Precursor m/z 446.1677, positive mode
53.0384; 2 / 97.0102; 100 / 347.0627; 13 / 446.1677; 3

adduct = [M+H]+
neutral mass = 445.1606
formula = C21H27N5O2S2
precursor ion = C21H28N5O2S2+
rdbe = 11
smiles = CCn1nc(C)c2nc(SCC(=O)NC3CCCCC3)n(Cc3cccs3)c(=O)c21
instrument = Orbitrap ID-X
collision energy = stepped or merged NCE 20/30/60
